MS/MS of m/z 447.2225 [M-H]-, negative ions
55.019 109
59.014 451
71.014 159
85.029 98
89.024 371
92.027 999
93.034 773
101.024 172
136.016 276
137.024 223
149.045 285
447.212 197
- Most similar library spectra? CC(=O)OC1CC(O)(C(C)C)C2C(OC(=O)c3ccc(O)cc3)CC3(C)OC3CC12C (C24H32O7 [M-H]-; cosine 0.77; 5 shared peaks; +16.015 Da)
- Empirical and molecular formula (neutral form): C21H36O10
- Which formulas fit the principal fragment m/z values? 149.045 C5H9O5-, 137.024 C7H5O3-, 136.016 C7H4O3-, 101.024 C4H5O3-, 93.034 C6H5O-, 92.027 C6H4O-, 89.024 C3H5O3-, 59.014 C2H3O2-
- Class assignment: Lipids and lipid-like molecules > Prenol lipids > Terpene glycosides
- Functional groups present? alcohol, glycoside, prenyl
- Give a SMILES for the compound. C1(OCC2OC(OCC=C(C)CCC=C(C)C)C(O)C(O)C2O)OCC(O)(CO)C1O
- Taxonomic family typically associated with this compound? Hypoxidaceae
- Instrument: Orbitrap ID-X, MSn scans merged into one pseudo-MS2
- CE: merged NCE 20/30/40/60
